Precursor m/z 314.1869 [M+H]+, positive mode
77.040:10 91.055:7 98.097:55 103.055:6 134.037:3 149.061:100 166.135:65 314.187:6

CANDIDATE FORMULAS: C18H23N3O2 (+1.9 ppm), C10H28ClN7S (-6.1 ppm), C13H29FNO4P (-7.0 ppm), C16H22F3N3 (+9.7 ppm); 26 CHNOPSFCl formulas within 10 ppm
FORMULA: C18H23N3O2
DIAGNOSTIC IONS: 91.055 = benzyl/tropylium; 77.040 = phenyl
SMILES: CCc1ccc(C(=O)N2CCC(Cn3cccn3)CC2)c(O)c1
INSTRUMENT: Bruker timsTOF Pro 2
COLLISION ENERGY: 20/40/60 eV combined
CCS: 174.3
